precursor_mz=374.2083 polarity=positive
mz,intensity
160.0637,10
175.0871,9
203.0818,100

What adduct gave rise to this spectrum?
[M+H]+
Formulas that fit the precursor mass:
C20H27N3O4 (+2.3 ppm), C10H28FN9O3S (-2.6 ppm), C11H26F3N9S (+7.0 ppm); 53 CHNOPSFCl formulas within 10 ppm
Neutral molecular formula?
C20H27N3O4
Write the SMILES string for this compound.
CC1C(=O)Nc2cc(C(=O)N3CCOCC4(CCOCC4)C3)ccc2N1C
Instrument:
Bruker timsTOF Pro 2
CE:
40 eV
CCS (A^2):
192.3
